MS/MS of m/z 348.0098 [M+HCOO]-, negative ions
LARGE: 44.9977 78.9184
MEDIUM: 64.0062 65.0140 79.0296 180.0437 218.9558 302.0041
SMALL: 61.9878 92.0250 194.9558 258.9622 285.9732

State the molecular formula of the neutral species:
C12H10BrN5
Determine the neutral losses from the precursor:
CH2O2 (formic acid from the adduct) to 302.0041
Key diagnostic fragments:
78.9184 = bromide
Tentative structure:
CNc1ncnc2c1cnn2-c1cccc(Br)c1
Instrument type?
Orbitrap ID-X
CE:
NCE 60%
